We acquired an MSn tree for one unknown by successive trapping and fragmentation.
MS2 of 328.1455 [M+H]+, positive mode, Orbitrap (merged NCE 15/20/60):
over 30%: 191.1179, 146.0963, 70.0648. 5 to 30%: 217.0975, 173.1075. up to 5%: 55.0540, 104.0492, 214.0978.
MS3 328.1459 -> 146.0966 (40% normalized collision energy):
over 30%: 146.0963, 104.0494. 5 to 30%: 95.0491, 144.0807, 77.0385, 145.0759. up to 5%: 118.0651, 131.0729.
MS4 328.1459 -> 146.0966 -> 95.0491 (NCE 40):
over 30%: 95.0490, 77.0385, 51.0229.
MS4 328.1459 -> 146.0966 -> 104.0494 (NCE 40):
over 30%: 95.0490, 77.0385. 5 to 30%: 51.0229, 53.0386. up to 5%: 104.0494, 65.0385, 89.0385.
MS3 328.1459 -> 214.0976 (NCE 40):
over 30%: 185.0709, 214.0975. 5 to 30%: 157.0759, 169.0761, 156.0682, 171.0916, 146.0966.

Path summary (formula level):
C18H19FN3O2+ -(C8H7FN2O2)-> C10H12N+ -(C3H6)-> C7H6N+
C18H19FN3O2+ -(C6H7FO)-> C12H12N3O+
Question: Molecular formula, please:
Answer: C18H18FN3O2
Question: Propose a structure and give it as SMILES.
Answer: c1ccc(F)cc1NC(=O)NC1CCCN(c2ccccc2)C1=O
